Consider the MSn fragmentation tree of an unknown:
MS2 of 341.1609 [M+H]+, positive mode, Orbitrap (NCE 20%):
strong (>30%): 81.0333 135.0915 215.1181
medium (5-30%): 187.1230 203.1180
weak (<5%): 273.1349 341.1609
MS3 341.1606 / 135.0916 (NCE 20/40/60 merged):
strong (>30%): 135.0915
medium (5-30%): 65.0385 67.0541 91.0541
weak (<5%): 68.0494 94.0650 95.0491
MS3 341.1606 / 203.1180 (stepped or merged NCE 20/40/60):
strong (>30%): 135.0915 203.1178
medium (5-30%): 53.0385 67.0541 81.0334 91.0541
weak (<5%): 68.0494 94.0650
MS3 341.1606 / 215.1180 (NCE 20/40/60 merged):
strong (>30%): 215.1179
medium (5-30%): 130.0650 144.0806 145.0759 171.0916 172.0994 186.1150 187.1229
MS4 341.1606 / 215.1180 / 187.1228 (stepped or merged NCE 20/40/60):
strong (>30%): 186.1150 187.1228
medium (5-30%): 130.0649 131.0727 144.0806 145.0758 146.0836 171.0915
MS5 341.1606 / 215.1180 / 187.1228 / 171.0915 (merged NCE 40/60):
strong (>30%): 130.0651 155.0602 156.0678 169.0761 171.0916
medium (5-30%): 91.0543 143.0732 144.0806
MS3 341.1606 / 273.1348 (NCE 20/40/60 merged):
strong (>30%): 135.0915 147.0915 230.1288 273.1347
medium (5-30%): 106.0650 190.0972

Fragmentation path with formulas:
C18H21N4O3+, minus C10H10N2O3 gives C8H11N2+
C18H21N4O3+, minus C5H6N2O2 gives C13H15N2O+, minus CO gives C12H15N2+, minus CH4 gives C11H11N2+
C18H21N4O3+, minus C4H4O gives C14H17N4O2+
formula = C18H20N4O3
smiles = Cc1cc(C(=O)N(Cc2cc(C3CC3)n(C)n2)Cc2ccco2)no1
